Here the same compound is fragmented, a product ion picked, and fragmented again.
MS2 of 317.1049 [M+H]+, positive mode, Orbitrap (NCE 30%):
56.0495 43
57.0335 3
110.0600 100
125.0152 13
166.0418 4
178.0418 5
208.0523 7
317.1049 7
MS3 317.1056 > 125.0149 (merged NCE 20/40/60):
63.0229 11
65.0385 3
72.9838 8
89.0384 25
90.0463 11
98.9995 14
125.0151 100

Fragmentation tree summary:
C17H18ClN2O2+ -(C10H12N2O2)-> C7H6Cl+
Q: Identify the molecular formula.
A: C17H17ClN2O2
Q: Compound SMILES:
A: Cc1cc(OC2CN(C(=O)Cc3ccc(Cl)cc3)C2)ccn1
